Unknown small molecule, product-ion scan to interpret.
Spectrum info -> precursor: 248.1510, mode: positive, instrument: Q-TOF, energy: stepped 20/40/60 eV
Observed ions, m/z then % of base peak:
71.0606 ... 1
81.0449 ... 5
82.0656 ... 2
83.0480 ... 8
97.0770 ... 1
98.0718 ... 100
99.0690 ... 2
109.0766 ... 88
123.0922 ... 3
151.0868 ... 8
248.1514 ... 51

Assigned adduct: [M+H]+. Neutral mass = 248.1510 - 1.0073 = 247.1437 Da.
Exam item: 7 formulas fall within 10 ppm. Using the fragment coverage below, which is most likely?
C12H17N5O +1.7 ppm, 100%
C9H18FN5O2 -3.0 ppm, 96%
C10H22N3O2P -5.0 ppm, 96%
C11H22ClN3O -5.7 ppm, 52%
Fragment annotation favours C12H17N5O, with a +1.7 ppm error and RDBE of 7.
Here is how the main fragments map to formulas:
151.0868 C8H11N2O+, loss of C4H7N3
123.0922 C7H11N2+, loss of C5H7N3O
109.0766 C6H9N2+, loss of C6H9N3O
98.0718 C4H8N3+, loss of C8H10N2O
81.0449 C4H5N2+, loss of C8H13N3O
For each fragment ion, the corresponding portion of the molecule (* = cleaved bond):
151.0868 *C(=O)CCc1cnn(C)c1C
123.0922 *CCc1cnn(C)c1C
109.0766 *Cc1cnn(C)c1C
98.0718 *Nc1ccnn1C
Pretty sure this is C(CC(=O)Nc1ccnn1C)c1cnn(C)c1C - formula checks out as C12H17N5O.
